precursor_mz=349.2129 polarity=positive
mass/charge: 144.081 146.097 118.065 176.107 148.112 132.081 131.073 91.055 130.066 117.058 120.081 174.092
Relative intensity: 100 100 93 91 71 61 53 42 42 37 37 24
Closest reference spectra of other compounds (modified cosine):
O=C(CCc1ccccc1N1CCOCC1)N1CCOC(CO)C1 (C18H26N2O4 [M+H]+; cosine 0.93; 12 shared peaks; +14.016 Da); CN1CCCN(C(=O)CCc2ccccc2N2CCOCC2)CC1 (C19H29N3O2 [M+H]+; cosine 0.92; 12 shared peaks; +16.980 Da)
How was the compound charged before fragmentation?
[M+H]+
What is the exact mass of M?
348.2049
Candidate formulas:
C19H28N2O4 (+2.1 ppm), C17H30F2N2OS (+2.7 ppm), C14H26F2N6O2 (-8.3 ppm); 31 CHNOPSFCl formulas within 10 ppm
What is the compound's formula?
C19H28N2O4
Exercise: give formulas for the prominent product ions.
176.107 C11H14NO+, 148.112 C10H14N+, 146.097 C10H12N+, 144.081 C10H10N+, 132.081 C9H10N+, 131.073 C9H9N+, 118.065 C8H8N+, 91.055 C7H7+
Substructure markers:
91.055 = benzyl/tropylium
Candidate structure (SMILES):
COC1CC(CO)N(C(=O)CCc2ccccc2N2CCOCC2)C1
Instrument:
Bruker timsTOF Pro 2
Which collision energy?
60 eV
Collision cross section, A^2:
179.4
